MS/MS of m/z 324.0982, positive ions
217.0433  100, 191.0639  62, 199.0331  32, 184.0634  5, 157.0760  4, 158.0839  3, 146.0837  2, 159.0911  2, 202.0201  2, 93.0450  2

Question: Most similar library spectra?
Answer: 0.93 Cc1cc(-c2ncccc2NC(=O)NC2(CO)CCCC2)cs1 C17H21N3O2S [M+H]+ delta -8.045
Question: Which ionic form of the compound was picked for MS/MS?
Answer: [M+H]+
Question: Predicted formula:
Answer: C15H15F2N3OS
Question: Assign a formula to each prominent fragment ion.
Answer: 217.0433 C11H9N2OS+; 191.0639 C10H11N2S+
Question: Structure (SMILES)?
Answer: Cc1cc(-c2ncccc2NC(=O)NC2CC(F)(F)C2)cs1
Question: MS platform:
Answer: Bruker timsTOF Pro 2
Question: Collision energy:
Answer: 40 eV
Question: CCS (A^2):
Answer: 175.9
